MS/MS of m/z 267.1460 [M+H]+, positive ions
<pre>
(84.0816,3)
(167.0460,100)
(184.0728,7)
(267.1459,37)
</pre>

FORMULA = C12H18N4O3
FRAGMENTS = 184.0728 C7H10N3O3+, 167.0460 C7H7N2O3+, 84.0816 C5H10N+
NAME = 4,6-dimethoxy-N-(piperidin-4-yl)pyrimidine-5-carboxamide
SMILES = COc1ncnc(OC)c1C(=O)NC1CCNCC1
INSTRUMENT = Bruker timsTOF Pro 2
COLLISION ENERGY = 20 eV
CCS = 162.7
